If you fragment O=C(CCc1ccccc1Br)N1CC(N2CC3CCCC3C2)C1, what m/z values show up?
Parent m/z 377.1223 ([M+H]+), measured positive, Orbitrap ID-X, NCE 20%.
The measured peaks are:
strong (>30%): 150.1275 377.1216
weak (<5%): 124.1120 136.1119 166.1465 167.1542 268.0331
